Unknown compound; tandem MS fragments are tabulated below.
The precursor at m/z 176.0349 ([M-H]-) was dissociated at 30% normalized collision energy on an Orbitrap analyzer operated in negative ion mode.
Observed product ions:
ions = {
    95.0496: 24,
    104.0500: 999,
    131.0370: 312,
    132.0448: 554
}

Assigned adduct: [M-H]-. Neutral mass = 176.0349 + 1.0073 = 177.0422 Da.
Candidates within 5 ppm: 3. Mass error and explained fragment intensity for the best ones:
C7H9F2NS -1.1 ppm, 53%
C9H7NO3 -2.4 ppm, 99%
C4H8ClN5O +2.5 ppm, 0%
The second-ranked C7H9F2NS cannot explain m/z 132.0448, whereas C9H7NO3 assigns it as C8H6NO-.
C9H7NO3 is favoured by the fragmentation data (-2.4 ppm; RDBE 7).
Reading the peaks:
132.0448 C8H6NO-, loss of carbon dioxide (CO2)
131.0370 C8H5NO-, loss of CHO2
104.0500 C7H6N-, loss of C2O3
Interpreted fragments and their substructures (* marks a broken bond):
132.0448 *c1ccc(-c2ccco2)[nH]1
131.0370 *c1ccc(-c2ccco2)[nH]1
Structure: O=C(O)c1ccc(-c2ccco2)[nH]1 (C9H7NO3).
